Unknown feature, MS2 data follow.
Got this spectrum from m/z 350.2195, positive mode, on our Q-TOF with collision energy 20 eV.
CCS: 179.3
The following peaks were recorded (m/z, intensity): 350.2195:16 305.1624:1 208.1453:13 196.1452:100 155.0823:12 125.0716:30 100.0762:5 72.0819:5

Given [M+H]+, one obtains M = 350.2195 - 1.0073 = 349.2122 Da.
Q: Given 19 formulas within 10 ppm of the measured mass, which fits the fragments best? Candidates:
C14H28FN5O4 -0.9 ppm, 100%
C17H27N5O3 +2.4 ppm, 100%
C11H28N9O2P +5.3 ppm, 100%
C22H27N3O -9.1 ppm, 93%
Tied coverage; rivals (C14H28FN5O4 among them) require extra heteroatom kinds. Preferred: C17H27N5O3, +2.4 ppm, RDBE 7.
What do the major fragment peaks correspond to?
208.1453 C11H18N3O+, loss of C6H10N2O2
196.1452 C10H18N3O+, loss of C7H10N2O2
155.0823 C7H11N2O2+, loss of C10H17N3O
125.0716 C6H9N2O+, loss of C11H19N3O2
100.0762 C5H10NO+, loss of C12H18N4O2; methylene-morpholinium
72.0819 C4H10N+, loss of C13H18N4O3
Annotated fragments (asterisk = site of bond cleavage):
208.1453 *CC1OCCN(CC)C1c1ccnn1C
196.1452 *C1OCCN(CC)C1c1ccnn1C
155.0823 *CNCc1cc(COC)on1
125.0716 *CNCc1cc(C*)on1
Everything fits CCN1CCOC(CNCc2cc(COC)on2)C1c1ccnn1C, a C17H27N5O3 molecule.
